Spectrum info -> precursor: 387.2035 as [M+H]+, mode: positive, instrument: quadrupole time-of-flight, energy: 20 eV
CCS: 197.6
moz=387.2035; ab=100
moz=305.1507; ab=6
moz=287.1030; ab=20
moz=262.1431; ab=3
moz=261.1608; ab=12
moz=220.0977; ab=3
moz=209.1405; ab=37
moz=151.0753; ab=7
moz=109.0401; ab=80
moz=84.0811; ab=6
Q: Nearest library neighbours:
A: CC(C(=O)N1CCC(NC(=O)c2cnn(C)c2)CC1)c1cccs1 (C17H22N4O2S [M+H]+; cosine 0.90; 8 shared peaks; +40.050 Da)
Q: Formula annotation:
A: C20H26N4O4
Q: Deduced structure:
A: O(C)c1ccc(CC(=O)N2CCC(NC(=O)c3cnn(C)c3)CC2)cc1OC
